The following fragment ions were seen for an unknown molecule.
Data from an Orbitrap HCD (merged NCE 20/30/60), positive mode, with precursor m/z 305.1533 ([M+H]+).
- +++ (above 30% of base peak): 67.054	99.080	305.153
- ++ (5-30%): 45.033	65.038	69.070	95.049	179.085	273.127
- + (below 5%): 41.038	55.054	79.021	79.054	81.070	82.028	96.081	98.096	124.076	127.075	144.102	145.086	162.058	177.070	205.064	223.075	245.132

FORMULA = C13H24N2O4S
SMILES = COCC1(C(=O)N2CC(C)C(CS(N)(=O)=O)C2)CCC1
